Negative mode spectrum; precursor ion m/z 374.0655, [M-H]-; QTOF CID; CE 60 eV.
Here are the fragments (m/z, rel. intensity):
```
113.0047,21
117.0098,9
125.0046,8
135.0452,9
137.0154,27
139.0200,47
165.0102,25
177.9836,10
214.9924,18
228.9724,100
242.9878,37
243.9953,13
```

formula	C14H18FN3O4S2
smiles	s1c(CC(C)C)nnc1NS(=O)(=O)c1cc(OC)c(OC)cc1F
